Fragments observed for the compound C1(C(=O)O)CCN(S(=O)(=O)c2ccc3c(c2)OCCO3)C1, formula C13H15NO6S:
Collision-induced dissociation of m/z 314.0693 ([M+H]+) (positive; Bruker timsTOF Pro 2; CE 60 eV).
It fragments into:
Abundant [over 30%]: [107.013 [C6H3O2+]]
Less abundant [5 to 30%]: [77.039 [C6H5+], 79.018 [C5H3O+], 135.044 [C8H7O2+]]
